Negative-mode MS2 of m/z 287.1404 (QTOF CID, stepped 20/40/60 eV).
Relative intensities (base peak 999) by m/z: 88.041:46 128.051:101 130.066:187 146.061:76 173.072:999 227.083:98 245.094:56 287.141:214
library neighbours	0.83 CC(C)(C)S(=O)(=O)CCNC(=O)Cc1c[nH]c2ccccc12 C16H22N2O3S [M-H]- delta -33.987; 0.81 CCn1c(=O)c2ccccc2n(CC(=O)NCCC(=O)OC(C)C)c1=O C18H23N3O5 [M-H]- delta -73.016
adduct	[M-H]-
formula	C16H20N2O3
fragments	245.094 C13H13N2O3-, 227.083 C13H11N2O2-, 173.072 C10H9N2O-, 130.066 C9H8N-, 128.051 C9H6N-
smiles	C(=O)(CCNC(=O)Cc1c[nH]c2ccccc12)OC(C)C
name	propan-2-yl 3-[2-(1H-indol-3-yl)acetamido]propanoate
